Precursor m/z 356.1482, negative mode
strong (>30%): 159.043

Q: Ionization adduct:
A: [M-H]-
Q: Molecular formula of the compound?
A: C18H22F3NO3
Q: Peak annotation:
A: 159.043 C8H6F3-
Q: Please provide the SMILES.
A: COC(=O)C1(CNC(=O)Cc2ccc(C(F)(F)F)cc2)CCCCC1
Q: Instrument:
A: Bruker timsTOF Pro 2
Q: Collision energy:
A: stepped 20/40/60 eV
Q: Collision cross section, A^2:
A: 184.1
